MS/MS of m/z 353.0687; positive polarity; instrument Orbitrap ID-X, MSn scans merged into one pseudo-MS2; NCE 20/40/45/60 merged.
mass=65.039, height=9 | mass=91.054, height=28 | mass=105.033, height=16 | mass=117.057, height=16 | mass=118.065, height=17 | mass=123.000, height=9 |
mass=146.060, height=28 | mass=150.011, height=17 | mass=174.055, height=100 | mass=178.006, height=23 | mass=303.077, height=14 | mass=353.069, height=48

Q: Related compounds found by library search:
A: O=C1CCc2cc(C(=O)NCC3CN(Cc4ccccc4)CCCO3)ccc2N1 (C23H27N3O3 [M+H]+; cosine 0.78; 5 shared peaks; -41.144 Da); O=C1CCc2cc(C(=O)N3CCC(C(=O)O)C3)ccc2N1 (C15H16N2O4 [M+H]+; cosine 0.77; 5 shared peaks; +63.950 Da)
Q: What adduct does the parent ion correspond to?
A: [M+H]+
Q: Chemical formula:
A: C19H13ClN2O3
Q: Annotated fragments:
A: 178.006 C9H5ClNO+, 174.055 C10H8NO2+, 150.011 C8H5ClN+, 146.060 C9H8NO+, 118.065 C8H8N+
Q: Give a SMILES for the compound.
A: Cn1c2c(c3cc(O)ccc31)C(=O)C(Nc1ccc(Cl)cc1)=CC2=O
Q: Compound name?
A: Antifungal agent 1
